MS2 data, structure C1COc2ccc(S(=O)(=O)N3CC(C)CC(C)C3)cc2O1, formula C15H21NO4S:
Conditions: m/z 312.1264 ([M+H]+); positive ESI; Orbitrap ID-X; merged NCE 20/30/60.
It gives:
high at m/z 312.126 [C15H22NO4S+]	199.006 [C8H7O4S+]	107.012 [C6H3O2+]	112.112 [C7H14N+].
mid at m/z 153.054	98.096 [C6H12N+]	151.039.
